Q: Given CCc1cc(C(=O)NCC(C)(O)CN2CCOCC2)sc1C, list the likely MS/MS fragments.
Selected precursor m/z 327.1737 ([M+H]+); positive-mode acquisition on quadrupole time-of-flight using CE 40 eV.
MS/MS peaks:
1) 100.0762	105 C5H10NO+
2) 110.0966	23 C7H12N+
3) 112.1125	49 C7H14N+
4) 128.1076	25 C7H14NO+
5) 140.1076	439 C8H14NO+
6) 153.0375	999 C8H9OS+
7) 222.0955	56 C12H16NOS+
8) 240.1050	28 C12H18NO2S+
CCS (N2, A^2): 180.4
